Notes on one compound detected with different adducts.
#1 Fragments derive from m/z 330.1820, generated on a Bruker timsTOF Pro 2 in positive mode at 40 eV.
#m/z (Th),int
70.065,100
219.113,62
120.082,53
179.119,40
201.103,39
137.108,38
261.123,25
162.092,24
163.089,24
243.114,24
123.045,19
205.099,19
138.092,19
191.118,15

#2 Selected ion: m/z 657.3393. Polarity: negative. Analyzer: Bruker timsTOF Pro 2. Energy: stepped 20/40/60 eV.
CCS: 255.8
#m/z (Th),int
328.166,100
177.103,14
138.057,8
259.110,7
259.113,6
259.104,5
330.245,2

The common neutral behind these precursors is 329.1747 from 330.1820 as [M+H]+, 329.1733 from 657.3393 as [2M-H]-.
Formula	C18H23N3O3
Fragments	from the [M+H]+ precursor, 219.113 C12H15N2O2+, 201.103 C12H13N2O+, 179.119 C10H15N2O+, 120.082 C8H10N+, 70.065 C4H8N+
Smiles	CC(=O)Nc1c(C)ccc(NC(=O)C2CC(=O)N(C3CC3)C2)c1C
